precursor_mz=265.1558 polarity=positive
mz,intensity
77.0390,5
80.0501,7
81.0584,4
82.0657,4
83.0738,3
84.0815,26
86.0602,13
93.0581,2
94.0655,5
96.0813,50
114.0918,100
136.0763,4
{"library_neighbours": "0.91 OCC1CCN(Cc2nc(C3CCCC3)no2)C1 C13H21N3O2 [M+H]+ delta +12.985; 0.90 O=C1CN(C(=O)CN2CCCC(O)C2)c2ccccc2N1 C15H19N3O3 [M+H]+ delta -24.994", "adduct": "[M+H]+", "neutral_mass": "264.1474", "candidate_formulas": "C13H25ClO3 (-2.6 ppm), C14H20N2O3 (+4.3 ppm), C11H24N2O3S (-8.5 ppm); 12 CHNOPSFCl formulas within 10 ppm", "formula": "C14H20N2O3", "fragments": "114.0918 C6H12NO+, 96.0813 C6H10N+, 84.0815 C5H10N+", "diagnostic_ions": "84.0815 = tetrahydropyridinium (piperidine type), 77.0390 = phenyl", "smiles": "COc1cccc(NC(=O)CN2CCCC(O)C2)c1", "instrument": "Bruker timsTOF Pro 2", "collision_energy": "60 eV", "ccs": "166.0"}
